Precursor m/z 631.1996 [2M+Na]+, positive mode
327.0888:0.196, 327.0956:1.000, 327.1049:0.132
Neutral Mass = 304.1046
Formula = C16H17FN2OS
Instrument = Bruker timsTOF Pro 2
Collision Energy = 40 eV
Ccs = 246.7
